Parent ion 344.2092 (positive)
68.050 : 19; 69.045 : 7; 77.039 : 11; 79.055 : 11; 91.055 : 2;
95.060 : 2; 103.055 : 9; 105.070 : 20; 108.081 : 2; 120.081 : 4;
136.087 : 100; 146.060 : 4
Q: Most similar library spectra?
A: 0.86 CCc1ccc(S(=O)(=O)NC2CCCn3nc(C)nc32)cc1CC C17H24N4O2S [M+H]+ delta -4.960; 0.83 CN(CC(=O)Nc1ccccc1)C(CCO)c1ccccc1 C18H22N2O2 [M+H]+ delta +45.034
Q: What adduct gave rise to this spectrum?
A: [M+H]+
Q: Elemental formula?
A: C18H25N5O2
Q: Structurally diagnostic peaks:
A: 91.055 = benzyl/tropylium, 77.039 = phenyl
Q: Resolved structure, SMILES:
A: CCOCc1cccc(CNC(=O)NC2CCCn3nc(C)nc32)c1
Q: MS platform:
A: Bruker timsTOF Pro 2
Q: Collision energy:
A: 60 eV
Q: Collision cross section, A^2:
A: 178.6
